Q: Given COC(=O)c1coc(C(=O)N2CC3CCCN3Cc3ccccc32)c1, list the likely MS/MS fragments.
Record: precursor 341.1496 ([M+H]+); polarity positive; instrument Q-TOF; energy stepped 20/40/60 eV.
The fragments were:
84.0814:12 92.9975:9 118.0655:5 120.9925:7 131.0724:5 132.0447:9 139.0394:5 144.0812:19 153.0185:31 157.0890:8 170.0606:4 172.1125:21 187.1235:5 188.1304:5 208.0973:11 309.1237:5 313.1552:5 323.1395:17 341.1499:100
Ion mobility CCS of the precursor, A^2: 181.5
